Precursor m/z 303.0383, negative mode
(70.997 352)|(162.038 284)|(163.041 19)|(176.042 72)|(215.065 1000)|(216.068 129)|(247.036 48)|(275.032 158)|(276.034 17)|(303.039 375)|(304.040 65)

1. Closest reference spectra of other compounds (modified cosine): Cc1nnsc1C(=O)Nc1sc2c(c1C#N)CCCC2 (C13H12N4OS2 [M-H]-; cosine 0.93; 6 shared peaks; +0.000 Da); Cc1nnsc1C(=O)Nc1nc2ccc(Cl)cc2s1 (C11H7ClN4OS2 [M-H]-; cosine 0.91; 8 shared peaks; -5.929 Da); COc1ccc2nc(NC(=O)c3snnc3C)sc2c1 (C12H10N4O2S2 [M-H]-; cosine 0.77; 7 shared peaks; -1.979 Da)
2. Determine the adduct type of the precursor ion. [M-H]-
3. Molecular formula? C13H12N4OS2
4. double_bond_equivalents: 10
5. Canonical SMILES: Cc1cc(C)c2nc(NC(=O)c3snnc3C)sc2c1
6. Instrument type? Bruker timsTOF Pro 2
7. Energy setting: 20/40/60 eV combined
8. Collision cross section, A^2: 171.1
